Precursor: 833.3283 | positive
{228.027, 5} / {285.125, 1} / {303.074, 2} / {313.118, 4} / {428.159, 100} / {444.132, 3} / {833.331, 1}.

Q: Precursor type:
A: [2M+Na]+
Q: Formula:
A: C23H23N3O4
Q: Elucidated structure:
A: CC(C)(C(=O)Nc1ccccc1)N(C(=O)CN1C(=O)c2ccccc2C1=O)C1CC1
Q: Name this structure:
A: 2-[N-cyclopropyl-2-(1,3-dioxo-2,3-dihydro-1H-isoindol-2-yl)acetamido]-2-methyl-N-phenylpropanamide
Q: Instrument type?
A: Bruker timsTOF Pro 2
Q: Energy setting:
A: 20/40/60 eV combined
Q: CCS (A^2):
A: 267.5
